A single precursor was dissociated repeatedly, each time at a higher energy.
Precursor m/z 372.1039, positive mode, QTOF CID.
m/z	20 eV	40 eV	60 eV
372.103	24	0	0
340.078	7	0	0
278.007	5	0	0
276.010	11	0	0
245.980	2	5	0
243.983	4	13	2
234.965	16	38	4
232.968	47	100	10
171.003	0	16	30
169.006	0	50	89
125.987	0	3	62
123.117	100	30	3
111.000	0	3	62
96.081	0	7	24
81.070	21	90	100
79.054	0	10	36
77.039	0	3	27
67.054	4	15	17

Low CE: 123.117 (C9H15+) most intense. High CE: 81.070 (C6H9+) most intense.
{"adduct": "[M+H]+", "fragments": "276.010 C10H11ClNO4S+; 243.983 C9H7ClNO3S+; 232.968 C8H6ClO4S+; 169.006 C8H6ClO2+; 123.117 C9H15+; 111.000 C6H4Cl+; 96.081 C6H10N+; 81.070 C6H9+", "formula": "C17H22ClNO4S", "smiles": "COC(=O)c1ccc(Cl)cc1S(=O)(=O)N1C(C)CC2CCCCC21", "name": "methyl 4-chloro-2-[(2-methyl-octahydro-1H-indol-1-yl)sulfonyl]benzoate"}
